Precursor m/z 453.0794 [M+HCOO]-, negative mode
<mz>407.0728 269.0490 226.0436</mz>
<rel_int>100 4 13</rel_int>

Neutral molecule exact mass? 408.0812. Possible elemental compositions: C21H17ClN4OS (+0.1 ppm), C13H18ClF5N4OS (+0.5 ppm), C12H13N10O5P (+1.0 ppm); 125 CHNOPSFCl formulas within 5 ppm. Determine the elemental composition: C21H17ClN4OS. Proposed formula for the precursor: C22H18ClN4O3S-. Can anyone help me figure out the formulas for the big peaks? 407.0728 C21H16ClN4OS-. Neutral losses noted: CH2O2 (formic acid from the adduct) to 407.0728. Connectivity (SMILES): Nc1c(C(=O)NCCc2ccc(Cl)cc2)sc2nc(-c3ccncc3)ccc12. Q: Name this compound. 3-amino-N-[2-(4-chlorophenyl)ethyl]-6-pyridin-4-ylthieno[2,3-b]pyridine-2-carboxamide. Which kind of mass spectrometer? Orbitrap ID-X. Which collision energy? 15% (normalized).
